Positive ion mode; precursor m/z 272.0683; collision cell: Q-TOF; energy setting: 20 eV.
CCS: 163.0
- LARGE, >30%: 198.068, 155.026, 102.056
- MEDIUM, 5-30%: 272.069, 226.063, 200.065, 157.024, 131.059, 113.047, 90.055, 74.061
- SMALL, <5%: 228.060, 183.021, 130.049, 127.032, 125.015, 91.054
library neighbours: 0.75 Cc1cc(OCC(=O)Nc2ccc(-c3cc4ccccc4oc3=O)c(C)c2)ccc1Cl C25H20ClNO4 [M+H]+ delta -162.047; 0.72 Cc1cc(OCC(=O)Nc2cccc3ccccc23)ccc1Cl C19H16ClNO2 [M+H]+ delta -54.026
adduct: [M+H]+
neutral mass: 271.0611
candidate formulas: C12H14ClNO4 (-0.4 ppm), C11H6FN7O (-2.8 ppm), C13H10ClN5 (-5.3 ppm), C13H9N3O4 (+6.3 ppm); 31 CHNOPSFCl formulas within 10 ppm
formula: C12H14ClNO4
fragments: 226.063 C11H13ClNO2+, 198.068 C10H13ClNO+, 155.026 C8H8ClO+, 102.056 C4H8NO2+, 74.061 C3H8NO+
smiles: Cc1cc(Cl)ccc1OCC(=O)N(C)CC(=O)O
